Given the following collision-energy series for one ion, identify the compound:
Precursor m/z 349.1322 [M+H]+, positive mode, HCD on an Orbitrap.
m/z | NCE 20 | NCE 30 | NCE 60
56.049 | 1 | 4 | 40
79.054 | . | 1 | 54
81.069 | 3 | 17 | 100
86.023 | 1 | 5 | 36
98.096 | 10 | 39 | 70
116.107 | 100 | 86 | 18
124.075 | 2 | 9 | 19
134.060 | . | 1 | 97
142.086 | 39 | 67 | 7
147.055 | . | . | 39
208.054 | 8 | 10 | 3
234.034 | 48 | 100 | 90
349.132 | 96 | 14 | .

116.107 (C6H14NO+) rules the low-energy spectrum, and 81.069 (C6H9+) rules the high-energy one.
- Major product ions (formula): 234.034 C10H8N3O2S+; 142.086 C7H12NO2+; 124.075 C7H10NO+; 116.107 C6H14NO+; 98.096 C6H12N+; 86.023 C3H4NO2+; 81.069 C6H9+; 79.054 C6H7+
- Which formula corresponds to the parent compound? C16H20N4O3S
- Enter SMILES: O(C)c1ccc(-c2nnc(NC(=O)N3CC(O)C(C)(C)C3)s2)cc1
- Which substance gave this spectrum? 4-hydroxy-N-[5-(4-methoxyphenyl)-1,3,4-thiadiazol-2-yl]-3,3-dimethylpyrrolidine-1-carboxamide
